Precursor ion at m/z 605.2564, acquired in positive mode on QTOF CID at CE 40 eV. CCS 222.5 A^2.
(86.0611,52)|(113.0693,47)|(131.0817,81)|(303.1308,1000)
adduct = [2M+H]+
neutral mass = 302.1242
formula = C14H17F3N2O2
fragments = 131.0817 C5H11N2O2+, 113.0693 C5H9N2O+, 86.0611 C4H8NO+
smiles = CC(NC(=O)C1CC(O)CN1)c1cccc(C(F)(F)F)c1
